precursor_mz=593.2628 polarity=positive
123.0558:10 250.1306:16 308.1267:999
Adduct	[2M+Na]+
Neutral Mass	285.1365
Formula	C17H19NO3
Fragments	308.1267 C17H19NNaO3+
Instrument	Bruker timsTOF Pro 2
Collision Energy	40 eV
Ccs	233.6
